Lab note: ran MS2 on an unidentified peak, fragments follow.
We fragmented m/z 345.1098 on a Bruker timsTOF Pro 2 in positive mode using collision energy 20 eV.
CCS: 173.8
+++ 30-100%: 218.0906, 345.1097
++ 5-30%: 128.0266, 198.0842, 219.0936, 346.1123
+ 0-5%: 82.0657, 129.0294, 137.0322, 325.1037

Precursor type [M+H]+; M(neutral) = 345.1098 - 1.0073 = 344.1025 Da.
Even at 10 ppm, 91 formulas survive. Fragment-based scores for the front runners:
C10H13F5N6O2 +1.5 ppm, 91%
C13H15F3N6S -1.7 ppm, 91%
C11H18F2N2O8 -1.7 ppm, 91%
C15H13FN6O3 -2.3 ppm, 91%
C15H16ClF3N4 +2.8 ppm, 91%
Fragment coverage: C15H16ClF3N4 equals C10H13F5N6O2. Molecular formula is C15H16ClF3N4 (+2.8 ppm, RDBE 8).
Can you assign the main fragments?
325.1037 C15H16ClF2N4+, loss of hydrogen fluoride (FH)
218.0906 C9H11F3N3+, loss of C6H6ClN
198.0842 C9H10F2N3+, loss of C6H7ClFN
128.0266 C6H7ClN+, loss of C9H10F3N3
Fragment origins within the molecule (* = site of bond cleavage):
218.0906 *N1CCC(c2ncc(C(F)(F)F)[nH]2)CC1
128.0266 *Cc1cncc(Cl)c1
Compound: FC(F)(F)c1cnc(C2CCN(Cc3cncc(Cl)c3)CC2)[nH]1; Formula: C15H16ClF3N4
